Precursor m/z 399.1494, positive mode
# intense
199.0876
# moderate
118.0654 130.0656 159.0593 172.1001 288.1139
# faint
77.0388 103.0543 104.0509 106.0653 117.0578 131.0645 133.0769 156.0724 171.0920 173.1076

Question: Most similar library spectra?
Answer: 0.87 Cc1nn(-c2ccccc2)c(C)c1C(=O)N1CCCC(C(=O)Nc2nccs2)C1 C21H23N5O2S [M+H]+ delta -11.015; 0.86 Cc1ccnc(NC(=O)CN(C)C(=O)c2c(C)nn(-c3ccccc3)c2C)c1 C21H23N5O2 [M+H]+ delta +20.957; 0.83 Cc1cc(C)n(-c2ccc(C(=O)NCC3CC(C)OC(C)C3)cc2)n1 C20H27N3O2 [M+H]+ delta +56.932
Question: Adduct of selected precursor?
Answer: [M+H]+
Question: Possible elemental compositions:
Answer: C16H25ClF2N2O5 (+0.3 ppm), C17H29ClF2N2S2 (-1.9 ppm), C20H22N4O3S (+2.2 ppm), C16H26Cl2F2N4O (-7.7 ppm); 147 CHNOPSFCl formulas within 10 ppm
Question: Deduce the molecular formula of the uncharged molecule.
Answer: C20H22N4O3S
Question: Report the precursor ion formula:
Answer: C20H23N4O3S+
Question: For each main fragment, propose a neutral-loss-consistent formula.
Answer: 288.1139 C18H14N3O+; 199.0876 C12H11N2O+; 172.1001 C11H12N2+; 159.0593 C6H11N2OS+; 118.0654 C8H8N+
Question: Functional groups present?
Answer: amide; sulfonamide; benzene ring; pyrazole
Question: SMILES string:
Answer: CNS(=O)(=O)c1cc(NC(=O)c2c(C)nn(-c3ccccc3)c2C)ccc1C
Question: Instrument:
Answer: Bruker timsTOF Pro 2
Question: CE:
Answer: 60 eV
Question: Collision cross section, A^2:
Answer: 189.0
